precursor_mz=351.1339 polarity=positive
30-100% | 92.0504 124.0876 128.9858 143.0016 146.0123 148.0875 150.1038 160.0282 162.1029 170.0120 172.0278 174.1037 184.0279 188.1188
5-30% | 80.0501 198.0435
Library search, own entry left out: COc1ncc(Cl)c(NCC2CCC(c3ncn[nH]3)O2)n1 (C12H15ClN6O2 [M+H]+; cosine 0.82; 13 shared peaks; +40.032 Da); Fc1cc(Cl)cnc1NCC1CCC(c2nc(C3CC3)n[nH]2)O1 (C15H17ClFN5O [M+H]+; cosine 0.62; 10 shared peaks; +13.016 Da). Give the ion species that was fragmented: [M+H]+. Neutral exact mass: 350.1258. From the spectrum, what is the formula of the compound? C15H19ClN6O2. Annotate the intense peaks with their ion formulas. 184.0279 C7H7ClN3O+, 172.0278 C6H7ClN3O+, 170.0120 C6H5ClN3O+, 160.0282 C5H7ClN3O+, 148.0875 C8H10N3+, 146.0123 C4H5ClN3O+, 143.0016 C5H4ClN2O+, 124.0876 C6H10N3+. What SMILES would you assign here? COc1ncc(Cl)c(NCC2CCC(c3nc(C4CC4)n[nH]3)O2)n1. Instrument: Bruker timsTOF Pro 2. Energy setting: 60 eV. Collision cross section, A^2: 177.4.
